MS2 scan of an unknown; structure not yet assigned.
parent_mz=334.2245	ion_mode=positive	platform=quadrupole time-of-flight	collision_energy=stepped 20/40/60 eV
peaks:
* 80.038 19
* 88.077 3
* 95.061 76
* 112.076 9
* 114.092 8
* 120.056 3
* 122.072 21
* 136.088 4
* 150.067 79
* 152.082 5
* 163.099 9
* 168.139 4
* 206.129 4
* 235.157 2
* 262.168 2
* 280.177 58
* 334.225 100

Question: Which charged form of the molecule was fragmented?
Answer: [M+H]+
Question: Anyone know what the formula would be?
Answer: C17H27N5O2
Question: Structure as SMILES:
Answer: CN1CCOC(CN(CC2CC2)C(=O)c2cnc(N(C)C)cn2)C1
